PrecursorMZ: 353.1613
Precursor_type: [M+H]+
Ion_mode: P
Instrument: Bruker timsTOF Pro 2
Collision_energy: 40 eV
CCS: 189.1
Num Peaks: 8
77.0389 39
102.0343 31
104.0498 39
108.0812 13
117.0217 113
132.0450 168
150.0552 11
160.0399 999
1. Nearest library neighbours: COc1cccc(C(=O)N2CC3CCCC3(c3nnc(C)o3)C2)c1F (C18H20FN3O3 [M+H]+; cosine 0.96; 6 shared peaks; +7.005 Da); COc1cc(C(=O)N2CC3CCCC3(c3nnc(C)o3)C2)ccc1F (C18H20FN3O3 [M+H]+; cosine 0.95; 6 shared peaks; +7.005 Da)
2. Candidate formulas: C19H20N4O3 (+1.4 ppm), C15H26ClFN2O4 (-7.1 ppm), C16H30ClO4P (-8.5 ppm); 59 CHNOPSFCl formulas within 10 ppm
3. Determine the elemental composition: C19H20N4O3
4. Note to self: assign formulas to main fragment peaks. 160.0399 C9H6NO2+; 132.0450 C8H6NO+; 104.0498 C7H6N+
5. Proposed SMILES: COc1cc(C(=O)N2CC3CCCC3(c3nnc(C)o3)C2)ccc1C#N
